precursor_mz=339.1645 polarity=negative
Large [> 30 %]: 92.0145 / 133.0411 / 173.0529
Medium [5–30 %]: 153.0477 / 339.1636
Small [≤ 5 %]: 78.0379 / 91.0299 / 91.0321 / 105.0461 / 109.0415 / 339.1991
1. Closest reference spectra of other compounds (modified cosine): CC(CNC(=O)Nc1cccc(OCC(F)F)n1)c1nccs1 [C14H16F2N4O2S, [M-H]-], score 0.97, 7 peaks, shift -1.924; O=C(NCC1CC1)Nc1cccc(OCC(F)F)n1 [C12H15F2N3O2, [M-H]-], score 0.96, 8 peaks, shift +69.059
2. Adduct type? [M-H]-
3. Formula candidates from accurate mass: C16H22F2N4O2 (+2.0 ppm), C21H25ClN2 (+3.4 ppm), C13H26F2N4O2S (-7.9 ppm); 44 CHNOPSFCl formulas within 10 ppm
4. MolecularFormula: C16H22F2N4O2
5. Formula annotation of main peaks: 173.0529 C7H7F2N2O-, 133.0411 C7H5N2O-, 105.0461 C6H5N2-, 92.0145 C5H2NO-
6. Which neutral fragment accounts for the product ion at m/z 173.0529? C9H14N2O
7. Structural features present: tertiary amine; urea; pyridine; piperidine
8. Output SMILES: O=C(Nc1cccc(OCC(F)F)n1)NC1CCN(C2CC2)CC1
9. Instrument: Bruker timsTOF Pro 2
10. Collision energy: 20/40/60 eV combined
11. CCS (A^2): 189.7
